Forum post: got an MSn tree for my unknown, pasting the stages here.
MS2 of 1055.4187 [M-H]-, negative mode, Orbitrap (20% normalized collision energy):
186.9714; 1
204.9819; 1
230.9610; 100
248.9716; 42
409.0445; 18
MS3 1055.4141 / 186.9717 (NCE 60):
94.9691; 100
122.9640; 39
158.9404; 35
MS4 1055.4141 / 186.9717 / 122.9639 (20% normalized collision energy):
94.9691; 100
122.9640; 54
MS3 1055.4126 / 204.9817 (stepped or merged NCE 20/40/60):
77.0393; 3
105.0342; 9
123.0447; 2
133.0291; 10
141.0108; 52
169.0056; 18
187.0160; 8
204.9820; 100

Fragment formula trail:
C52H73Cl2O18-, minus C44H68O17 gives C8H5Cl2O-
C52H73Cl2O18-, minus C44H66O16 gives C8H7Cl2O2-
{"formula": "C52H74Cl2O18", "smiles": "CCc1c(Cl)c(O)c(Cl)c(O)c1C(=O)OC1C(C)OC(OCC2=CC=CCC(O)C(C)=CC(CC)C(OC3OC(C)(C)C(OC(=O)C(C)C)C(O)C3O)C(C)=CC(C)=CCC(C(C)O)OC2=O)C(OC)C1O", "name": "Fidaxomicin"}
